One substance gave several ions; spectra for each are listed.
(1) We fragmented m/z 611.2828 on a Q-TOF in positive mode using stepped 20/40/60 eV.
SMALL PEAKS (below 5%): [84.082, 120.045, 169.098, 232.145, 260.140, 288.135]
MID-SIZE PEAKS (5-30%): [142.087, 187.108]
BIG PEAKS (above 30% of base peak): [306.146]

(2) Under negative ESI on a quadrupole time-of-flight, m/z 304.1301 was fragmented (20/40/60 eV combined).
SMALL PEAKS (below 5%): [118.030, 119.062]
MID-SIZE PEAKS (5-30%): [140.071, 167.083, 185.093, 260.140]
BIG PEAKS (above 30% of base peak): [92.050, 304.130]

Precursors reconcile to 305.1378 from 611.2828 as [2M+H]+; 305.1374 from 304.1301 as [M-H]-.
Question: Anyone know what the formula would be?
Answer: C15H19N3O4
Question: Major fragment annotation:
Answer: from the [M-H]- precursor, 260.140 C14H18N3O2-, 185.093 C8H13N2O3-, 167.083 C8H11N2O2-, 140.071 C7H10NO2-, 92.050 C6H6N-
Question: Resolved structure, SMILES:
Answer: c1ccncc1CC(=O)NC1CCCCN(CC(=O)O)C1=O
